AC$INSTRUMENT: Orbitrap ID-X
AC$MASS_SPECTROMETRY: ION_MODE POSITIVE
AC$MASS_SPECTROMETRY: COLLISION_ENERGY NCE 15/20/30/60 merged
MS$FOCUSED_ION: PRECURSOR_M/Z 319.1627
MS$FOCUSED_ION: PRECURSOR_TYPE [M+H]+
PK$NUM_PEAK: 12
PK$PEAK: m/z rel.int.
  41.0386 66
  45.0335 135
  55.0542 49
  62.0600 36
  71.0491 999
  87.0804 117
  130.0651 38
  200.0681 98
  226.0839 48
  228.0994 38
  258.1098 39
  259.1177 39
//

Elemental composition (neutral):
C15H21F3N2O2
Translate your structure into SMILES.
COCCCCC(=NOCCN)c1ccc(C(F)(F)F)cc1
What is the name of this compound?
fluvoxamine
